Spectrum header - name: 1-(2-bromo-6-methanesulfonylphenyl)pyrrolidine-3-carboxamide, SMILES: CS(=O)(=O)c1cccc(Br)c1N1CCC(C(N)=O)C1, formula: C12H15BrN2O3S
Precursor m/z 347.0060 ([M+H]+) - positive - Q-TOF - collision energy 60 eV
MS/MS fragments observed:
172.076 100;
221.991 99;
143.073 94;
181.960 86;
144.080 68;
154.065 64;
207.976 44;
154.949 38;
127.053 34;
196.946 33;
128.054 29;
105.058 23;
115.055 20;
90.034 19;
104.049 16;
170.060 12;
208.042 11;
132.045 10
